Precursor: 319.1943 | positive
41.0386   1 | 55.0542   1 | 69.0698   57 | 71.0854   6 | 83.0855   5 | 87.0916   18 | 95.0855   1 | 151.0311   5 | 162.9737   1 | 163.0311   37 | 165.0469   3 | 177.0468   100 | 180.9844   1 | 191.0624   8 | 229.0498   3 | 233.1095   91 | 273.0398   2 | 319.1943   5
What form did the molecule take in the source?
[M+H]+
Molecular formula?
C19H27ClN2
Parent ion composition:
C19H28ClN2+
Structural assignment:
CC1(C)CCC(CN2CCNCC2)=C(c2ccc(Cl)cc2)C1
Instrument:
Orbitrap ID-X
Collision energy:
NCE 30%
